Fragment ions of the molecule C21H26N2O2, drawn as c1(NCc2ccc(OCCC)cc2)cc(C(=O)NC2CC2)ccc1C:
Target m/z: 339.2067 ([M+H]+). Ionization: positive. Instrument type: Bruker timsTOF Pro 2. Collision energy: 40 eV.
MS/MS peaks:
77.0389(21) = C6H5+
107.0495(999) = C7H7O+
147.0792(33) = C10H11O+
148.0765(23) = C9H10NO+
149.0965(581) = C10H13O+
282.1488(58) = C18H20NO2+
